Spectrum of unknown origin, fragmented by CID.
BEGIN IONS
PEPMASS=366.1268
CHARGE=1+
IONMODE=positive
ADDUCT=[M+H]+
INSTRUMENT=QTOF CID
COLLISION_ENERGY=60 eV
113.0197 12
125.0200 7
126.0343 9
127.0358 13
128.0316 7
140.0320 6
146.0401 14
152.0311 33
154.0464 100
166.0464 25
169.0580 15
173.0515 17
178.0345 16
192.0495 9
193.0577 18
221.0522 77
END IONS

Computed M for [M+H]+: 366.1268 - 1.0073 = 365.1195
Taking C17H17F2N3O4 from the 101 candidates at 10 ppm (+2.2 ppm error, RDBE 10).
Peak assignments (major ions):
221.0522 C11H7F2N2O+, loss of C6H11NO3
193.0577 C10H7F2N2+, loss of C7H11NO4
192.0495 C10H6F2N2+, loss of C7H12NO4
178.0345 C9H4F2N2+, loss of C8H14NO4
173.0515 C10H6FN2+, loss of C7H12FNO4
113.0197 C6H3F2+, loss of C11H15N3O4
Here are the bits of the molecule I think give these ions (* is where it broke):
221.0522 *C(=O)c1cnn(-c2ccc(F)cc2F)c1C
193.0577 *c1cnn(-c2ccc(F)cc2F)c1C
192.0495 *c1cnn(-c2ccc(F)cc2F)c1C
178.0345 *c1cnn(-c2ccc(F)cc2F)c1*
Final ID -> COC(=O)C1CC(O)CN1C(=O)c1cnn(-c2ccc(F)cc2F)c1C | C17H17F2N3O4
